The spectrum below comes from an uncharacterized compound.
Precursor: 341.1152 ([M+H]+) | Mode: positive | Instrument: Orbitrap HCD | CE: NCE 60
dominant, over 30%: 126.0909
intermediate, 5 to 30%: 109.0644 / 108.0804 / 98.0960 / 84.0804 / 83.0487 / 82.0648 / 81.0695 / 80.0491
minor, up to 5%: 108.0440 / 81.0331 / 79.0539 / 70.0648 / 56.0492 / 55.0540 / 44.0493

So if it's [M+H]+, the molecule itself is 341.1152 - 1.0073 = 340.1079 Da.
My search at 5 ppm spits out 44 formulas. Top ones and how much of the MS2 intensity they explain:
C12H18F2N2O7 -0.8 ppm, 100%
C16H13FN6O2 -1.4 ppm, 100%
C19H12N6O +2.0 ppm, 100%
C11H13F5N6O +2.4 ppm, 100%
C15H20N2O5S -4.0 ppm, 100%
Candidates C15H20N2O5S and C19H12N6O explain the spectrum equally; C15H20N2O5S is correct (-4.0 ppm, RDBE 7).
Assign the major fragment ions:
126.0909 C7H12NO+, loss of C8H9NO4S
109.0644 C7H9O+, loss of C8H12N2O4S
108.0804 C7H10N+, loss of C8H11NO5S
98.0960 C6H12N+, loss of C9H9NO5S
84.0804 C5H10N+, loss of C10H11NO5S; tetrahydropyridinium (piperidine type)
83.0487 C5H7O+, loss of C10H14N2O4S
82.0648 C5H8N+, loss of C10H13NO5S
81.0695 C6H9+, loss of C9H12N2O5S
80.0491 C5H6N+, loss of C10H15NO5S
The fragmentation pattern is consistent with CS(=O)(=O)c1ccc(NC(=O)N2CCCC(CC(=O)O)C2)cc1, formula C15H20N2O5S.
